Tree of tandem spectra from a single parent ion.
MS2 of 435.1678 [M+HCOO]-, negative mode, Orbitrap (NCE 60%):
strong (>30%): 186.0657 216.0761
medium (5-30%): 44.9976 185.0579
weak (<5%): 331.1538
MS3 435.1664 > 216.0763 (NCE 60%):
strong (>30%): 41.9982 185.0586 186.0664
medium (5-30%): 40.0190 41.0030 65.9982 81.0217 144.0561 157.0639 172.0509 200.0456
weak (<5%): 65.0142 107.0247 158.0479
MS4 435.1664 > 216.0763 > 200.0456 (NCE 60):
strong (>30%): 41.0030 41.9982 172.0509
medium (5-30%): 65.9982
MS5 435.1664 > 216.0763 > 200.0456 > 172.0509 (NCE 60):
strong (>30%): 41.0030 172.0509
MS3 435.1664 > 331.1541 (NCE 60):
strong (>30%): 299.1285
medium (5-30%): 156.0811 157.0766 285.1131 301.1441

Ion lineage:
C23H23N4O5- -(C12H13NO3)-> C11H10N3O2- -(CH4)-> C10H6N3O2- -(CO)-> C9H6N3O-
{"formula": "C22H22N4O3", "smiles": "COCc1cc(=O)n(CC(=O)Nc2ccc3c(c2)CCC3)c(-c2ccncc2)n1"}
